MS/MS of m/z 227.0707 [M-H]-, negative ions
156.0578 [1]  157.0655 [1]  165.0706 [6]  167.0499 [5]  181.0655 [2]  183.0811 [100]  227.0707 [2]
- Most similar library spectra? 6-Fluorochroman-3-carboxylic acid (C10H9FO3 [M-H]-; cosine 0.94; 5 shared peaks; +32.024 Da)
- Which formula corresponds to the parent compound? C14H12O3
- Predicted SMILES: c1ccc2c3c(ccc2c1)OCC(C(=O)O)C3
- Instrument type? Orbitrap ID-X, MSn scans merged into one pseudo-MS2
- Energy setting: stepped or merged NCE 15/20/40/60
